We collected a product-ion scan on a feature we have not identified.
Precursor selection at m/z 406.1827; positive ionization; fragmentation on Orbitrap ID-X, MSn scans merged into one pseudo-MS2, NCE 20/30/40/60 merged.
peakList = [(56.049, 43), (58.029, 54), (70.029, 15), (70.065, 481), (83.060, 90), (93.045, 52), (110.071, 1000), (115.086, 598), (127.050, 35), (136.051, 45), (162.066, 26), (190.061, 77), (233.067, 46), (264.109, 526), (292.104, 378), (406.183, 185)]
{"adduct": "[M+H]+", "formula": "C17H23N7O5", "smiles": "CN1C(=O)CC(C(=O)NC(Cc2cnc[nH]2)C(=O)N2CCCC2C(N)=O)NC1=O", "name": "Taltirelin"}
